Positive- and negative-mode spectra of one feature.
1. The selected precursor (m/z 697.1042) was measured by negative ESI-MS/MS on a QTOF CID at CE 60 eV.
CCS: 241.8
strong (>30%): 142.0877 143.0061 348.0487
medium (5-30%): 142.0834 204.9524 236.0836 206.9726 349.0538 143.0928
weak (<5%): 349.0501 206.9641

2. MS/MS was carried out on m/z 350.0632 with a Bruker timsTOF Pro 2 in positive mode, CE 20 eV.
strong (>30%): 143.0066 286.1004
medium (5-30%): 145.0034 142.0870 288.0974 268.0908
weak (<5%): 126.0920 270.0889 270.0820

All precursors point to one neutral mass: 349.0557 from 697.1042 as [2M-H]-; 349.0559 from 350.0632 as [M+H]+.
1. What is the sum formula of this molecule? C14H17ClFNO4S
2. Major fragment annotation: from the [M+H]+ precursor, 143.0066 C7H5ClF+; 142.0870 C7H12NO2+; 126.0920 C7H12NO+
3. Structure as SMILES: CC1CN(S(=O)(=O)Cc2c(F)cccc2Cl)CCC1C(=O)O
